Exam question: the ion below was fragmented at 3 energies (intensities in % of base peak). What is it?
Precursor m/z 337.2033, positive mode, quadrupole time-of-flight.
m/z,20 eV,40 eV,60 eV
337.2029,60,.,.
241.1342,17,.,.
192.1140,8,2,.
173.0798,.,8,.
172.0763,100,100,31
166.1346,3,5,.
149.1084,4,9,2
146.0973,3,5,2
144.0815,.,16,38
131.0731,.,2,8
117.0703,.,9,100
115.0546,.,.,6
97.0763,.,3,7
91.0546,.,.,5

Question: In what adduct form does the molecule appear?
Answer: [M+H]+
Question: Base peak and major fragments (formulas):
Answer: 241.1342 C15H17N2O+, 172.0763 C11H10NO+, 144.0815 C10H10N+
Question: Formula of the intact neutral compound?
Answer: C20H24N4O
Question: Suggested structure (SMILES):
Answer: Cc1cc(C)c2cc(C(=O)N3CCCC3c3cn(C)nc3C)[nH]c2c1
